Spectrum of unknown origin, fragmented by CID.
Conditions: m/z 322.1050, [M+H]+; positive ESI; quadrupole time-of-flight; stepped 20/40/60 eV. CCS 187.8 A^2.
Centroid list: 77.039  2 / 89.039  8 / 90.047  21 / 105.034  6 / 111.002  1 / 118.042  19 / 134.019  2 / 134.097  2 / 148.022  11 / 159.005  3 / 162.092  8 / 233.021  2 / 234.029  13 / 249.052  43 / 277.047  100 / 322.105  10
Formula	C15H19N3OS2
Smiles	CSc1sc(NC(=O)c2ccc(CN(C)C)cc2)nc1C
